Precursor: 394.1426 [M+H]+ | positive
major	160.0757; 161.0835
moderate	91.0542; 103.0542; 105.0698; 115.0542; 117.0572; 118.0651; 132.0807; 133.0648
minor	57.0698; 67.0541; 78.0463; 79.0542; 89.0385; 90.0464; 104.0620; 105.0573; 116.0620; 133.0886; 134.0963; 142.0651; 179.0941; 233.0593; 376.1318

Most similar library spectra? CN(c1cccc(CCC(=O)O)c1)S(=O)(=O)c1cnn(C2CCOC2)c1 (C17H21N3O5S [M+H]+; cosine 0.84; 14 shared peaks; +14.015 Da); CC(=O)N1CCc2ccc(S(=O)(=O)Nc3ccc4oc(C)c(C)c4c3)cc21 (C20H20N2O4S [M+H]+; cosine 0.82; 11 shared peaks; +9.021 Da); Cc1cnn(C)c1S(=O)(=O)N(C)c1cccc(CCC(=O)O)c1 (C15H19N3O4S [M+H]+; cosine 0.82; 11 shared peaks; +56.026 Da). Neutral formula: C18H23N3O5S. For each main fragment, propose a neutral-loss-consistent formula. 161.0835 C10H11NO+, 160.0757 C10H10NO+, 132.0807 C9H10N+, 118.0651 C8H8N+, 117.0572 C8H7N+, 115.0542 C9H7+, 105.0698 C8H9+, 91.0542 C7H7+. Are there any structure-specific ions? 91.0542 = benzyl/tropylium. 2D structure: CN(c1cccc(CCC(=O)O)c1)S(=O)(=O)c1cnn(C2CCOCC2)c1. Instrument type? Orbitrap ID-X, MSn scans merged into one pseudo-MS2. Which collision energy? stepped or merged NCE 20/30/40/60.
